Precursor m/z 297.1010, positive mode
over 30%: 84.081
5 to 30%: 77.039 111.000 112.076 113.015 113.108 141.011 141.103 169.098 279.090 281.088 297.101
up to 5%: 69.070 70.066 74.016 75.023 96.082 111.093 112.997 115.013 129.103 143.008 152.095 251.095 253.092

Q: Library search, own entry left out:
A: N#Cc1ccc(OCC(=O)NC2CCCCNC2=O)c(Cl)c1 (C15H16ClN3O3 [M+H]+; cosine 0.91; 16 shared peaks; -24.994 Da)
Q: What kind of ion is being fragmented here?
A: [M+H]+
Q: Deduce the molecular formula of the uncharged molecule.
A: C14H17ClN2O3
Q: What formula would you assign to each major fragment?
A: 279.090 C14H16ClN2O2+; 111.000 C6H4Cl+; 84.081 C5H10N+
Q: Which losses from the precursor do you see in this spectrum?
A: H2O (water) to 279.090
Q: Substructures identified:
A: amide, lactam, benzene ring, aryl chloride
Q: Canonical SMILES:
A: O=C(COc1ccccc1Cl)NC1CCCCNC1=O
Q: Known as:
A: 2-(2-chlorophenoxy)-N-(2-oxoazepan-3-yl)acetamide
Q: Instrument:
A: Bruker timsTOF Pro 2
Q: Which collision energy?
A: stepped 20/40/60 eV
Q: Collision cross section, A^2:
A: 166.4
